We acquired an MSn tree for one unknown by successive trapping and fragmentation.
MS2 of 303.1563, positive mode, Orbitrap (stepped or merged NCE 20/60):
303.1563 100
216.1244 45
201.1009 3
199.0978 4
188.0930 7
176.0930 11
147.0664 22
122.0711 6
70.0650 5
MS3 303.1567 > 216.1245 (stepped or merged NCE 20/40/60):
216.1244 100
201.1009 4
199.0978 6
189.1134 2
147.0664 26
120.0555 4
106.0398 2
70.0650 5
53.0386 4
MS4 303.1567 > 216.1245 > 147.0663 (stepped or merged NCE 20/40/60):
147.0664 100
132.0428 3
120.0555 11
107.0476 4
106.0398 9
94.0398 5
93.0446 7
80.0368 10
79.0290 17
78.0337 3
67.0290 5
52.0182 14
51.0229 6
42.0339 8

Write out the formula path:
C14H19N6O2+ -(C3H5NO2)-> C11H14N5+ -(C4H7N)-> C7H7N4+
ADDUCT	[M+H]+
FORMULA	C14H18N6O2
NAME	3-(1-{1,6-dimethyl-1H-pyrazolo[3,4-d]pyrimidin-4-yl}pyrrolidin-3-yl)-1,3-oxazolidin-2-one
SMILES	Cc1nc(N2CCC(N3CCOC3=O)C2)c2cnn(C)c2n1
